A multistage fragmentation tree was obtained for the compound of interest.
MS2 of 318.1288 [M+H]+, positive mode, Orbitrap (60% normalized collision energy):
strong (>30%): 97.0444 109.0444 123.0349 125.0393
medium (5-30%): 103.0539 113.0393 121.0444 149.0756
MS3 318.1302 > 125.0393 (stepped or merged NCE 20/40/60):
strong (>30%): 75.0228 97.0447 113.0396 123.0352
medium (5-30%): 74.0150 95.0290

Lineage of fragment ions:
C18H18F2NO2+ -(C11H12FNO)-> C7H6FO+
Which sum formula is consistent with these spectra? C18H17F2NO2
Suggested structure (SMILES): O=C(COc1ccc(F)cc1)NCC1(c2ccc(F)cc2)CC1
